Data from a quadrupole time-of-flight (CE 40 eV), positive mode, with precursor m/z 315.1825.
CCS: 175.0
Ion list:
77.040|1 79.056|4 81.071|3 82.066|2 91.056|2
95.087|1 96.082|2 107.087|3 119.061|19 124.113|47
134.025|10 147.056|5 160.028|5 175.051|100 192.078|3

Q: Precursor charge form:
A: [M+H]+
Q: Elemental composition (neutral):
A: C17H22N4O2
Q: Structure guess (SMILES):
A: n1cc(-c2ccoc2C(=O)NC2CCC3(CC2)CC3N)cn1C
Q: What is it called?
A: N-{1-aminospiro[2.5]octan-6-yl}-3-(1-methyl-1H-pyrazol-4-yl)furan-2-carboxamide
